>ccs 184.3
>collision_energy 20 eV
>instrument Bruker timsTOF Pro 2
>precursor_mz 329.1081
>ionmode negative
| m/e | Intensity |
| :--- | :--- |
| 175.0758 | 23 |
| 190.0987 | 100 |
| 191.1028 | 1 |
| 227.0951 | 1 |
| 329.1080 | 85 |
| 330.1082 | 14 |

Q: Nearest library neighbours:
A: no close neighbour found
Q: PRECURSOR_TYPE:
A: [M-H]-
Q: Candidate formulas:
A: C16H18N4O2S (+1.0 ppm), C17H19N2O3P (+6.2 ppm), C10H18ClF3N6O (-8.8 ppm), C13H19ClF4N2O (+9.6 ppm), C20H20ClFO (-10.0 ppm); 65 CHNOPSFCl formulas within 10 ppm
Q: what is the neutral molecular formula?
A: C16H18N4O2S
Q: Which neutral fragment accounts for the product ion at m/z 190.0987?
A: C6H5NOS
Q: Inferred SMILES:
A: Cc1nc2c(c(C)c1CC(=O)NCc1cccs1)c(=O)[nH]n2C
Q: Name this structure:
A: N-[(thiophen-2-yl)methyl]-2-{1,4,6-trimethyl-3-oxo-1H,2H,3H-pyrazolo[3,4-b]pyridin-5-yl}acetamide
